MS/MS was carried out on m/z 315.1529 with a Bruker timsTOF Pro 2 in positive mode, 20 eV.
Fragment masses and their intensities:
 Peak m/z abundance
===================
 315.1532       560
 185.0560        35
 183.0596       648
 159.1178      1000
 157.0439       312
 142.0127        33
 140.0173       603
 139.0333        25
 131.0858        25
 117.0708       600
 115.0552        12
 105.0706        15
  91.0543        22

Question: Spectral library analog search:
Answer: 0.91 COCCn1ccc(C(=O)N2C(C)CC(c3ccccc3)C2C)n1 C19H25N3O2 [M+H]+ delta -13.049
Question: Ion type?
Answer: [M+H]+
Question: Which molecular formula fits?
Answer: C18H22N2OS
Question: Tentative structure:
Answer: Cc1nc(C(=O)N2C(C)CC(c3ccccc3)C2C)c(C)s1
